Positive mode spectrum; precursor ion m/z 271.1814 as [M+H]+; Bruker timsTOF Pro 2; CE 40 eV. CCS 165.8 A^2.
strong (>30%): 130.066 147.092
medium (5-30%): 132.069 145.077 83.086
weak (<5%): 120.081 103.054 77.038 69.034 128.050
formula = C17H22N2O
groups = amide; benzene ring; indole
smiles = C=CCC(C)(C)CC(=O)Nc1c(C)[nH]c2ccccc12
